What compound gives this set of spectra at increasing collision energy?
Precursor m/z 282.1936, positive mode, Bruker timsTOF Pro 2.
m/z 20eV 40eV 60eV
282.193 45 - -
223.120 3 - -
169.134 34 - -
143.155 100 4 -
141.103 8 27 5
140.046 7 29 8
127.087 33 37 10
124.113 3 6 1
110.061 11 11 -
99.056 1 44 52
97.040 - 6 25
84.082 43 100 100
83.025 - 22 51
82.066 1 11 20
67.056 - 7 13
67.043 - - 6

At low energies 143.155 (C8H19N2+) dominates the spectrum; 84.082 (C5H10N+) does so at high energies.
{"adduct": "[M+H]+", "fragments": "169.134 C9H17N2O+, 143.155 C8H19N2+, 141.103 C7H13N2O+, 140.046 C5H6N3O2+, 127.087 C6H11N2O+, 110.061 C6H8NO+, 99.056 C4H7N2O+, 97.040 C4H5N2O+", "formula": "C13H23N5O2", "smiles": "Cc1noc(CNC(=O)N2CCC(NC(C)C)CC2)n1"}
